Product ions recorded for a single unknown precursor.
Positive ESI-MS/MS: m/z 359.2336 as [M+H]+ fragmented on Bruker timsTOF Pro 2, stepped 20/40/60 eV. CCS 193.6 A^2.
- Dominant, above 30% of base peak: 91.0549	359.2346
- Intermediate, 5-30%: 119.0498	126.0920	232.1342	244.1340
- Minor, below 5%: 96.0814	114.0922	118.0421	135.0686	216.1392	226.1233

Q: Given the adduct [M+H]+, what is the neutral mass? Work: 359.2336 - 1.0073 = 358.2263 Da.
Searched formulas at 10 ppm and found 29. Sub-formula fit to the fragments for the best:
C21H30N2O3 +1.9 ppm, 100%
C14H27FN8O2 +6.2 ppm, 88%
C17H26N8O +9.4 ppm, 93%
The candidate C21H30N2O3 wins on explained fragment intensity; error +1.9 ppm, RDBE 8.
Sub-formulas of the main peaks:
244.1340 C15H18NO2+, loss of C6H13NO
232.1342 C14H18NO2+, loss of C7H13NO
216.1392 C14H18NO+, loss of C7H13NO2
135.0686 C8H9NO+, loss of C13H22NO2
126.0920 C7H12NO+, loss of C14H19NO2
119.0498 C8H7O+, loss of C13H24N2O2
96.0814 C6H10N+, loss of C15H21NO3
91.0549 C7H7+, loss of C14H24N2O3; benzyl/tropylium
Assigned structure O=C(c1ccc(CN2CCC(CO)CC2)cc1)N1CCCC2COCC21; molecular formula C21H30N2O3.
Can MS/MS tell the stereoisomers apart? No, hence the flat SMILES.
